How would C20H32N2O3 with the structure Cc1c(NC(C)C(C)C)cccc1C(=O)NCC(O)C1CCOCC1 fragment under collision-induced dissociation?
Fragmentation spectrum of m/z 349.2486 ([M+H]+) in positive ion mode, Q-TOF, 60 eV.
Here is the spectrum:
strong (>30%): 79.0545 [C6H7+] 106.0656 [C7H8N+]
medium (5-30%): 77.0391 [C6H5+] 118.0658 [C8H8N+] 132.0816 [C9H10N+] 133.0892 [C9H11N+] 134.0609 [C8H8NO+] 134.0969 [C9H12N+] 146.0972 [C10H12N+] 160.1132 [C11H14N+] 161.1197 [C11H15N+] 176.1441 [C12H18N+]
